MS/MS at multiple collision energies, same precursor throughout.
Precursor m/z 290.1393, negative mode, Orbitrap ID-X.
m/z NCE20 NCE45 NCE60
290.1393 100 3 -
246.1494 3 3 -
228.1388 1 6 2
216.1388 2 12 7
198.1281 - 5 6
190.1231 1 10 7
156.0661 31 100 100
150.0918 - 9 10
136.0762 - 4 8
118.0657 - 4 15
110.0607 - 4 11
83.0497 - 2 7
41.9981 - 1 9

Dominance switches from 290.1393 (C16H20NO4-) to 156.0661 (C7H10NO3-) across the collision energy range.
{"adduct": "[M-H]-", "fragments": "216.1388 C14H18NO-; 190.1231 C12H16NO-; 156.0661 C7H10NO3-; 118.0657 C8H8N-; 110.0607 C6H8NO-", "formula": "C16H21NO4", "smiles": "O=C(O)C1CC2OCCC2N1C(=O)C1CC2C=CC1CC2"}
